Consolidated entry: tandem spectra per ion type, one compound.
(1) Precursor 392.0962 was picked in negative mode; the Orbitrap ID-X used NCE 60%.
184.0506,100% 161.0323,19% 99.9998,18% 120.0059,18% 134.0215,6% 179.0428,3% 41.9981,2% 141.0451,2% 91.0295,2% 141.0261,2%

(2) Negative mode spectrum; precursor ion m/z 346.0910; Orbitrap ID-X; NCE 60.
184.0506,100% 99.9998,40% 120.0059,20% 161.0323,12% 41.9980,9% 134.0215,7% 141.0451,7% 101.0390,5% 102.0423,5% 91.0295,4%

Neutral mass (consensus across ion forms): 347.0980 from 392.0962 as [M+HCOO]-; 347.0983 from 346.0910 as [M-H]-
State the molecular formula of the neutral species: C16H12F3N5O. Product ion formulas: from the [M-H]- precursor, 184.0506 C10H6N3O-, 161.0323 C6H4F3N2-, 141.0451 C9H5N2-, 91.0295 C5H3N2-, 41.9980 CNO-. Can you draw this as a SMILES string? Cc1nc(C(=O)Nc2cccc(-c3ccn[nH]3)c2)cc(C(F)(F)F)n1.
